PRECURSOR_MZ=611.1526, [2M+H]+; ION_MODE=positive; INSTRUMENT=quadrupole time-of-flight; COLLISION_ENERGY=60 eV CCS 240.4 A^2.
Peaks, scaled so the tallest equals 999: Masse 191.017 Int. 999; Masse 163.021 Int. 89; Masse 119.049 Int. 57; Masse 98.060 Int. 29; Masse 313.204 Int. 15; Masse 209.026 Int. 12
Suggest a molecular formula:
C15H15NO4S
What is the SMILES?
c1(-c2ccc(C)o2)ccc(C(=O)OCC2CCC(=O)N2)s1
